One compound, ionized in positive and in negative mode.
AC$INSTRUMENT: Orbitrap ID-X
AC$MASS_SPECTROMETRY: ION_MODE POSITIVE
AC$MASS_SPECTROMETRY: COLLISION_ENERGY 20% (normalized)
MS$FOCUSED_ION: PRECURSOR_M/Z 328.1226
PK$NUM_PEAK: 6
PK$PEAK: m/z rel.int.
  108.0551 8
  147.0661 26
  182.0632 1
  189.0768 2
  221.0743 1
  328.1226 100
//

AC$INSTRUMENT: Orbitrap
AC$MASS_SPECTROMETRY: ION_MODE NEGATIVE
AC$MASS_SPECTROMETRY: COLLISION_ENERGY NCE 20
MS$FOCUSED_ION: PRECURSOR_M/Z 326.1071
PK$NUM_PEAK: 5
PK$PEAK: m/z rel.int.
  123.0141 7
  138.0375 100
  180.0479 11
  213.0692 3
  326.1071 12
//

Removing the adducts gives 327.1153 from 328.1226 as [M+H]+, 327.1144 from 326.1071 as [M-H]-.
Question: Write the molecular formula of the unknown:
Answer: C16H17N5OS
Question: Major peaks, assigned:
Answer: from the [M+H]+ precursor, 147.0661 C7H7N4+
Question: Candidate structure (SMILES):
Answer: CSc1ccc(NC(=O)CCNc2cnc3cnccn23)cc1
Question: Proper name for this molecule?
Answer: 3-({IMIDAZO[1,2-A]PYRAZIN-3-YL}AMINO)-N-[4-(METHYLSULFANYL)PHENYL]PROPANAMIDE
